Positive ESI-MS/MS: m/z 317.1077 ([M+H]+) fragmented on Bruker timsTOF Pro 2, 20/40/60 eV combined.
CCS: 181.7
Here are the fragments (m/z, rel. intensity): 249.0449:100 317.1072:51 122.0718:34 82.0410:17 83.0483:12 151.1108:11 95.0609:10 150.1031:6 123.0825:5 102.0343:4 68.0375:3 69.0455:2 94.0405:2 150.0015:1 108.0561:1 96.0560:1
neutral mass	316.0994
precursor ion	C15H17N4O2S+
fragments	249.0449 C10H9N4O2S+; 150.1031 C8H12N3+; 122.0718 C6H8N3+; 102.0343 C7H4N+; 82.0410 C3H4N3+; 68.0375 C3H4N2+
formula	C15H16N4O2S
rdbe	10
groups	aniline nitrogen, nitrile, sulfonamide, benzene ring, pyrazole
smiles	C1CCC(N(c2cn[nH]c2)S(=O)(=O)c2cccc(C#N)c2)C1
